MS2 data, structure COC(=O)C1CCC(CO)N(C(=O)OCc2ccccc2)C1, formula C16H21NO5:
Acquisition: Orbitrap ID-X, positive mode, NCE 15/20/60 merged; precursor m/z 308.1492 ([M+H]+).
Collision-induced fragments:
w (<5%): m/z 65.038 [C5H5+]
m (5-30%): m/z 156.102 [C8H14NO2+]	172.097 [C8H14NO3+]	200.092 [C9H14NO4+]
s (>30%): m/z 91.054 [C7H7+]	264.159 [C15H22NO3+]
